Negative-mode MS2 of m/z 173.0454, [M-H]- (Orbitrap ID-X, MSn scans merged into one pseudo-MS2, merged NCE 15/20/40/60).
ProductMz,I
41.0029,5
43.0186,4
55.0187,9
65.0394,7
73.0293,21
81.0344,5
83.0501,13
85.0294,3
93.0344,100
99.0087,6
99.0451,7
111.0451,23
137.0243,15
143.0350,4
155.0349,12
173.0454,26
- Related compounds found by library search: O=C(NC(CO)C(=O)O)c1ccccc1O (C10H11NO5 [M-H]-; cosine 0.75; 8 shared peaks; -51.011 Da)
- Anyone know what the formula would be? C7H10O5
- What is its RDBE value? 3
- State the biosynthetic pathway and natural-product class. Shikimates and Phenylpropanoids; Phenolic acids (C6-C1)
- Canonical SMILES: O=C(O)C1=CC(O)C(O)C(O)C1
- What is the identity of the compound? shikimic acid
